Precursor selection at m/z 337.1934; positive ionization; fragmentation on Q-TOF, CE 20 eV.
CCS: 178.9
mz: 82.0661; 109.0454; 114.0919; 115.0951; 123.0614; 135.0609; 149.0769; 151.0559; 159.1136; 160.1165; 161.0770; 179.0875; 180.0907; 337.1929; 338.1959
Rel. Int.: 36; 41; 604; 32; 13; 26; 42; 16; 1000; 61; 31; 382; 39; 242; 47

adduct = [M+H]+
formula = C18H25FN2O3
fragments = 179.0875 C11H12FO+; 159.1136 C7H15N2O2+; 149.0769 C10H10F+; 114.0919 C6H12NO+; 109.0454 C7H6F+
diagnostic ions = 109.0454 = fluorobenzyl
rdbe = 7
groups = amide, methoxy, tertiary amine, benzene ring, pyrrolidine, aryl fluoride
smiles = COC1CC(C(=O)NC2(c3ccc(F)cc3)CCOCC2)N(C)C1
